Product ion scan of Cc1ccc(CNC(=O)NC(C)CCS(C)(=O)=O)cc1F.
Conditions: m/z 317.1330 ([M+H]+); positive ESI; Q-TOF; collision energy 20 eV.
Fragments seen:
81.0004 15 CH5O2S+
123.0608 28 C8H8F+
135.0477 31 C5H11O2S+
140.0874 10 C8H11FN+
152.0745 100 C5H14NO2S+
154.0713 6
178.0541 3 C6H12NO3S+
317.1329 3 C14H22FN2O3S+
CCS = 170.3
